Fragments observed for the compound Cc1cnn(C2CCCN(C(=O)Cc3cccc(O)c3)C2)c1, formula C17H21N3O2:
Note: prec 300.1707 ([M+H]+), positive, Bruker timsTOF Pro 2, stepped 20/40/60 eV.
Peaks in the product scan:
over 30%: 84.0810 [C5H10N+], 218.1182 [C13H16NO2+], 300.1714 [C17H22N3O2+] | 5 to 30%: 77.0391 [C6H5+], 107.0496 [C7H7O+], 166.1342 [C9H16N3+] | up to 5%: 176.0713 [C10H10NO2+]
